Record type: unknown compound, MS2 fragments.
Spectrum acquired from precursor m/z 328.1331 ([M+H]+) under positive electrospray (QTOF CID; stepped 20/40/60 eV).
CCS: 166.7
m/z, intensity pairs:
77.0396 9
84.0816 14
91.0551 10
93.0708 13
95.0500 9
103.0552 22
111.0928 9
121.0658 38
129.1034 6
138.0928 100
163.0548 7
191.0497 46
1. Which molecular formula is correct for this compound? C14H21N3O4S
2. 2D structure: O=C1NCCCCC1NS(=O)(=O)N1CCCC1c1ccco1
